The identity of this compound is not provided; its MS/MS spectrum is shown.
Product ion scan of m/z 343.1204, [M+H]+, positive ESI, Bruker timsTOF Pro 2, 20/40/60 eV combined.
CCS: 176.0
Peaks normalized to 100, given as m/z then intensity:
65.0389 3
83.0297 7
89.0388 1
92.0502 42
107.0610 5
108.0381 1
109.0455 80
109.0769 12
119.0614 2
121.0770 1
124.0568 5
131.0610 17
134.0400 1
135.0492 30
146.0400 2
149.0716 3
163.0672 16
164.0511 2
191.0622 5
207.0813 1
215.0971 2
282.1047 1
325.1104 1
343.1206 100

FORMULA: C17H15FN4O3
SMILES: O=C(Cn1c(Cc2ccc(F)cc2)noc1=O)NCc1ccccn1
NAME: 2-{3-[(4-fluorophenyl)methyl]-5-oxo-4,5-dihydro-1,2,4-oxadiazol-4-yl}-N-[(pyridin-2-yl)methyl]acetamide
